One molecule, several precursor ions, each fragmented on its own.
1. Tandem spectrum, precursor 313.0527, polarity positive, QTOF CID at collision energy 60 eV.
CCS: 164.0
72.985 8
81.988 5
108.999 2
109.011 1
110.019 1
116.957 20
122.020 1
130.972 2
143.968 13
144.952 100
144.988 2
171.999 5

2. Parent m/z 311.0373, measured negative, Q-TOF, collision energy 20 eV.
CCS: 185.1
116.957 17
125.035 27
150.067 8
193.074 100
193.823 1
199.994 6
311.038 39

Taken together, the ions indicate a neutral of 312.0454 from 313.0527 as [M+H]+; 312.0446 from 311.0373 as [M-H]-.
{"formula": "C12H13ClN4O2S", "fragments": "from the [M-H]- precursor, 199.994 C8H7ClNOS-; 193.074 C8H9N4O2-; 150.067 C7H8N3O-; 125.035 C5H5N2O2-; 116.957 C4H2ClS-", "smiles": "CC(Cn1cccn1)(NC(=O)c1cscc1Cl)C(N)=O"}
